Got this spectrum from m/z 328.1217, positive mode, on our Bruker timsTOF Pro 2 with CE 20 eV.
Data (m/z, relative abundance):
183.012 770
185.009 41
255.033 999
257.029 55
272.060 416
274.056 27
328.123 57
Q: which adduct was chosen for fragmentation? [M+H]+
Formula: C15H21NO5S
Any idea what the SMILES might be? c1c(S(=O)(=O)CCC(=O)NC(C)(C)C)ccc2c1OCCO2
